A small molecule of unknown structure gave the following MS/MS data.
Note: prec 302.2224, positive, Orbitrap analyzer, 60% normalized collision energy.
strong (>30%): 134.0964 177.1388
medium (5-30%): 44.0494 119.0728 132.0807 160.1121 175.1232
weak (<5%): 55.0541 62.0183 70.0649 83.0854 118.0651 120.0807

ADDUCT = [M+H]+
FORMULA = C18H27N3O
NAME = N-cyclohexyl-4-(3-methylphenyl)-1-piperazinecarboxamide
SMILES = Cc1cccc(N2CCN(C(=O)NC3CCCCC3)CC2)c1
